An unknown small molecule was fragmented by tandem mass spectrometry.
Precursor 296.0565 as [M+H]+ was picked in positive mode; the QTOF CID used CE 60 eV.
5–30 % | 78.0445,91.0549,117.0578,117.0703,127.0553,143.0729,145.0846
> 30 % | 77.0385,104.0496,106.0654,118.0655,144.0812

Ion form [M+H]+; neutral M computed as 296.0565 - 1.0073 = 295.0492.
Of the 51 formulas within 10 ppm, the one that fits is C11H12F3NO3S (+0.8 ppm, RDBE 5).
Sub-formulas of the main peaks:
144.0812 C10H10N+, loss of CH3F3O3S
143.0729 C10H9N+, loss of CH4F3O3S
118.0655 C8H8N+, loss of C3H5F3O3S
117.0703 C9H9+, loss of C2H4F3NO3S
117.0578 C8H7N+, loss of C3H6F3O3S
106.0654 C7H8N+, loss of C4H5F3O3S
104.0496 C7H6N+, loss of C4H7F3O3S
77.0385 C6H5+, loss of C5H8F3NO3S; phenyl
Product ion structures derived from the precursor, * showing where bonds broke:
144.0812 *c1ccccc1N1CCC(*)C1
143.0729 *c1ccccc1N1CCC(*)C1
77.0385 *c1ccccc1*
Final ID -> O=S(=O)(c1ccccc1N1CCC(O)C1)C(F)(F)F | C11H12F3NO3S
